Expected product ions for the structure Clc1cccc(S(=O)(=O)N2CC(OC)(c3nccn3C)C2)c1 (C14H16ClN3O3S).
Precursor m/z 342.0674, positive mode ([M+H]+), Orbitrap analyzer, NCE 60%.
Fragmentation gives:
107.0600	100	C6H7N2+
134.0710	41	C7H8N3+
139.0863	11	C7H11N2O+
108.0679	6	C6H8N2+
80.0492	4
97.0757	3	C5H9N2+
82.0522	2	C4H6N2+
106.0523	2	C6H6N2+
